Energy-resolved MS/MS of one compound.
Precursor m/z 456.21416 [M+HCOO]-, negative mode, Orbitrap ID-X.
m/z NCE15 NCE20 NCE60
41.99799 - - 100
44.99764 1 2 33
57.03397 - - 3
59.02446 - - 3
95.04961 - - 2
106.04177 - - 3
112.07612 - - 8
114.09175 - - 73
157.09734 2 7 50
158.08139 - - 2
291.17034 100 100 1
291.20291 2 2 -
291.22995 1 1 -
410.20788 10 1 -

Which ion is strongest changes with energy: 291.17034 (C16H23N2O3-) at the low end, 41.99799 (CNO-) at the high end.
Fragments	291.17034 C16H23N2O3-, 157.09734 C7H13N2O2-, 114.09175 C6H12NO-, 44.99764 CHO2-, 41.99799 CNO-
Formula	C23H29N3O4
Smiles	COc1ccc(CCNC(=O)NC2CCCC(OC(=O)Nc3ccccc3)C2)cc1
